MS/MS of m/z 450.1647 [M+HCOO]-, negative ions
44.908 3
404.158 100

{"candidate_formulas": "C21H22F3N3O2 (+0.2 ppm), C18H32ClN3OS2 (-2.6 ppm), C15H33ClNO7P (-4.5 ppm); 60 CHNOPSFCl formulas within 5 ppm", "formula": "C21H22F3N3O2", "fragments": "404.158 C21H21F3N3O2-", "neutral_losses": "CH2O2 (formic acid from the adduct) to 404.158", "smiles": "O=C(CNC(=O)c1cccc(C(F)(F)F)c1)NC1CCN(Cc2ccccc2)C1", "instrument": "Orbitrap ID-X", "collision_energy": "NCE 15%"}
